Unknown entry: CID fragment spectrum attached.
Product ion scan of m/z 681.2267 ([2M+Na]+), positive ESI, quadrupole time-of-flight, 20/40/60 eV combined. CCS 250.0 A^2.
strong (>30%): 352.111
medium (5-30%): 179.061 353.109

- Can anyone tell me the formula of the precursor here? C34H38N6NaO4S2+
- Empirical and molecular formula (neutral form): C17H19N3O2S
- Total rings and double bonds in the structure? 10
- SMILES: Cc1cnc(C(C)(C)NC(=O)NCc2cc3ccccc3o2)s1
